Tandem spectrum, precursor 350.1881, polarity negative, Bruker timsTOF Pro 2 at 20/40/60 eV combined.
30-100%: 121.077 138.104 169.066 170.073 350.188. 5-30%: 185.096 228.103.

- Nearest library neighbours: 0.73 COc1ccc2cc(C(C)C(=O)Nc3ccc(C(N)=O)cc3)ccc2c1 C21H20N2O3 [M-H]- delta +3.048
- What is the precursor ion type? [M-H]-
- What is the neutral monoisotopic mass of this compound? 351.1947
- Which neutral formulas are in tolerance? C16H28F3N3S (-0.6 ppm), C18H26FN3O3 (-1.3 ppm), C21H25N3O2 (+2.0 ppm), C16H25F4N3O (+5.7 ppm); 32 CHNOPSFCl formulas within 10 ppm
- Formula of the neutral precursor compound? C21H25N3O2
- What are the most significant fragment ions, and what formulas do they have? 228.103 C14H14NO2-; 185.096 C13H13O-; 169.066 C12H9O-; 138.104 C7H12N3-; 121.077 C7H9N2-
- Structure, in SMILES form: N(C(=O)C(C)c1ccc2cc(OC)ccc2c1)C(c1ncc[nH]1)C(C)C
